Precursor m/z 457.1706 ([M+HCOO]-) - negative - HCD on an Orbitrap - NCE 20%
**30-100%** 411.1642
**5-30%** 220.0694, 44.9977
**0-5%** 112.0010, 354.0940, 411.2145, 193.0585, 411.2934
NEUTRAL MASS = 412.1722
CANDIDATE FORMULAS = C19H23F3N4O3 (+0.4 ppm), C15H33N4O3PS2 (-1.9 ppm), C22H31ClFO2P (-2.5 ppm); 66 CHNOPSFCl formulas within 5 ppm
FORMULA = C19H23F3N4O3
NEUTRAL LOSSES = CH2O2 (formic acid from the adduct) to 411.1642
RDBE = 9
SMILES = CCCCOc1ccc(NC(=O)N2CCC(c3nnc(C(F)(F)F)o3)CC2)cc1
